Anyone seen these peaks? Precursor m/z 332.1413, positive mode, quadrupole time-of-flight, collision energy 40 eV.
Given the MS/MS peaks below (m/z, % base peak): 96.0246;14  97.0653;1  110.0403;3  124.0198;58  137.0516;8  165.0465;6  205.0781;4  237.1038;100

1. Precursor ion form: [M+H]+
2. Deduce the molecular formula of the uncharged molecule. C17H18FN3O3
3. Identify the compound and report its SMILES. c1ccc(OCC2CC(OC)CN2C(=O)c2cncc(F)c2)cn1
